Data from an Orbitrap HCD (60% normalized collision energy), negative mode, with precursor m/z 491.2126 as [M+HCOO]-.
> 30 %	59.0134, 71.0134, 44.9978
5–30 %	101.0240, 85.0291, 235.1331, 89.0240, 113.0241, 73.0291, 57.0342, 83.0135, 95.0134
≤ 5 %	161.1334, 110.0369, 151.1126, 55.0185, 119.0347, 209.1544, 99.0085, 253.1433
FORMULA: C21H34O10
NP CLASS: Terpenoids; Sesquiterpenoids
SMILES: C1CC(C(C)(C)OC2OC(CO)C(O)C(O)C2O)CC(C(C)=O)C2CC(=O)OC12CO
